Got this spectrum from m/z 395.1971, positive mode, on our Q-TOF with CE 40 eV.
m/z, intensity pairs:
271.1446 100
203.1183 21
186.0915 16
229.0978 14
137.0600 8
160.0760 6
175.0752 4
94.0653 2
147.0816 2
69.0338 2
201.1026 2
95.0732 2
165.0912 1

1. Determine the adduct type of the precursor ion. [M+H]+
2. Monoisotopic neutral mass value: 394.1893
3. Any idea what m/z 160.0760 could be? C10H10NO+
4. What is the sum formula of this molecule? C23H26N2O4
5. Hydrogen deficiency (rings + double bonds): 12
6. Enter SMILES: COc1ccc(OCCCC(=O)N2CCC(c3nc4ccccc4o3)CC2)cc1
